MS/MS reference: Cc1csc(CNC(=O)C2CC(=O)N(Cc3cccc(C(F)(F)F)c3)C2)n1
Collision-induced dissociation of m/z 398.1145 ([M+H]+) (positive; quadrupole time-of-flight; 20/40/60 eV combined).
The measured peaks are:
70.9950 [2%] 72.0029 [6%] 109.0453 [9%] [C7H6F+] 112.0221 [77%] 114.0183 [4%] 129.0488 [3%] 141.0516 [3%] [C8H7F2+] 159.0423 [100%] [C8H6F3+] 188.0688 [7%] [C9H9F3N+] 211.0541 [21%] 378.1088 [6%] [C18H18F2N3O2S+] 398.1153 [82%] [C18H19F3N3O2S+]
